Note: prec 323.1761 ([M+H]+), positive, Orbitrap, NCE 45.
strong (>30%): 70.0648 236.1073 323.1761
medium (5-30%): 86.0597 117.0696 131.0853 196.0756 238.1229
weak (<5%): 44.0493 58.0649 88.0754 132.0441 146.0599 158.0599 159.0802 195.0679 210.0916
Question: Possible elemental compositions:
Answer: C14H28Cl2N4 (-0.9 ppm), C20H22N2O2 (+2.2 ppm), C12H23F5N2O2 (+2.7 ppm); 16 CHNOPSFCl formulas within 5 ppm
Question: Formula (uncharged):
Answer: C20H22N2O2
Question: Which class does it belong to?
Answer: Alkaloids and derivatives / Gelsemium alkaloids
Question: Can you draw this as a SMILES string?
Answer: C=CC12CN(C)C3C4COC(CC41)C1(C(=O)Nc4ccccc41)C32
Question: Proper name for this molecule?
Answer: Gelsemine
Question: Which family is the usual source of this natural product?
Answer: Gelsemiaceae
